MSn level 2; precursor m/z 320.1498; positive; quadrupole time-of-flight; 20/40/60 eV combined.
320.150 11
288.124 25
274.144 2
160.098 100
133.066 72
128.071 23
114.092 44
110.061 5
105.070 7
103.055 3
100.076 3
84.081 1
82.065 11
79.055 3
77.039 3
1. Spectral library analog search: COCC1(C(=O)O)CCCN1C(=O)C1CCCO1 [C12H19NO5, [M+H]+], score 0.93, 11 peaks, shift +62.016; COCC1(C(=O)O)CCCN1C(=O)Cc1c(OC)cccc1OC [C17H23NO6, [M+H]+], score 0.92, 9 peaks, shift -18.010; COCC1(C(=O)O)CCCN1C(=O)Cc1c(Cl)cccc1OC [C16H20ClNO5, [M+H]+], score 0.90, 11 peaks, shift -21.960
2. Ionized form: [M+H]+
3. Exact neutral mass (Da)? 319.1420
4. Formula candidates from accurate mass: C17H21NO5 (+1.7 ppm), C10H18F5N5O (-2.0 ppm), C18H22FNOS (+6.0 ppm), C21H21NS (+9.6 ppm), C12H25Cl2F2N3 (+9.9 ppm); 35 CHNOPSFCl formulas within 10 ppm
5. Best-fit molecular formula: C17H21NO5
6. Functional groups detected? carboxylic acid, amide, methoxy, benzene ring, pyrrolidine
7. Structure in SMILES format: COCC1(C(=O)O)CCCN1C(=O)Cc1ccc2c(c1)CCO2
